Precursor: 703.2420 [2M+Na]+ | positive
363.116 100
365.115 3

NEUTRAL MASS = 340.1257
FORMULA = C16H21FN2O3S
INSTRUMENT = Bruker timsTOF Pro 2
COLLISION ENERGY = 40 eV
CCS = 259.5
